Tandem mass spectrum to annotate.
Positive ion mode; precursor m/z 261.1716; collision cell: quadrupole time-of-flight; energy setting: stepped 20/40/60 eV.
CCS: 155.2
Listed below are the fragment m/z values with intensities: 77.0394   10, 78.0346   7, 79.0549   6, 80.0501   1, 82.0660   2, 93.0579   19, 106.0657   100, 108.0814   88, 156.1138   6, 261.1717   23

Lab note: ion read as [M+H]+, so M = 261.1716 - 1.0073 = 260.1643 Da.
formula_candidates=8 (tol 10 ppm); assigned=C14H20N4O; error=+2.4 ppm; rdbe=7
Main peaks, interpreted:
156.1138 C7H14N3O+, loss of C7H7N
108.0814 C7H10N+, loss of C7H11N3O
106.0657 C7H8N+, loss of C7H13N3O
93.0579 C6H7N+, loss of C8H14N3O
79.0549 C6H7+, loss of C8H14N4O
78.0346 C5H4N+, loss of C9H17N3O
77.0394 C6H5+, loss of C8H16N4O
Fragment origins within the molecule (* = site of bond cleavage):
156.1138 *N1CCC2C(C1)NC(=O)N2C
108.0814 *Cc1cccnc1C
106.0657 *Cc1cccnc1C
93.0579 *c1cccnc1C
Candidate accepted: Cc1ncccc1CN1CCC2C(C1)NC(=O)N2C, C14H20N4O.
